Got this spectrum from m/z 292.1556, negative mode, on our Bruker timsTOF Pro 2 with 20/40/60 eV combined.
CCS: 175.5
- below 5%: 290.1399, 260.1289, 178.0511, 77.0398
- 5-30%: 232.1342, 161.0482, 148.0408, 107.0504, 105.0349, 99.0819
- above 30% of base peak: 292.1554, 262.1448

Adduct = [M-H]-
Candidate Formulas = C16H23NO4 (+0.6 ppm), C9H20F5N5 (-3.4 ppm), C9H20FN7O3 (+5.8 ppm); 14 CHNOPSFCl formulas within 10 ppm
Formula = C16H23NO4
Groups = amide, alcohol, benzene ring
Smiles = CCC(CC)(CO)CNC(=O)c1ccc2c(c1)COCO2
Name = N-(2,2-diethyl-3-hydroxypropyl)-2,4-dihydro-1,3-benzodioxine-6-carboxamide
